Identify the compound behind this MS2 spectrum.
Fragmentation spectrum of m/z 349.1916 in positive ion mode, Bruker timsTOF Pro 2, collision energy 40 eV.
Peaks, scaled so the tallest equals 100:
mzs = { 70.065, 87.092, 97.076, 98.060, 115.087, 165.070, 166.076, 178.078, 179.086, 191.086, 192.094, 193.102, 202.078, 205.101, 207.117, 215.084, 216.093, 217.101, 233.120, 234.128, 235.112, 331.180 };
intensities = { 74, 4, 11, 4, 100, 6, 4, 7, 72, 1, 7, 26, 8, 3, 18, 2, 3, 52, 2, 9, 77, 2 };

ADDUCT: [M+H]+
FORMULA: C22H24N2O2
SMILES: c1ccc2c(c1)-c1cc(CCCC(=O)NC3CCCNC3=O)ccc1C2
